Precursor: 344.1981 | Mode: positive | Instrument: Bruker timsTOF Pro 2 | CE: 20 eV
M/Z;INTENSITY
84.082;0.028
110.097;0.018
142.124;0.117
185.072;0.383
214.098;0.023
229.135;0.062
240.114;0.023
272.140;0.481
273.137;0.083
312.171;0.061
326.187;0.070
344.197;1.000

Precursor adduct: [M+H]+. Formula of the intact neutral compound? C19H25N3O3. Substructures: amide; methoxy; benzene ring; morpholine; pyrazole. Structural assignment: COCC1CN(C(=O)c2cc(C)n(-c3ccccc3)n2)CC(C)(C)O1.
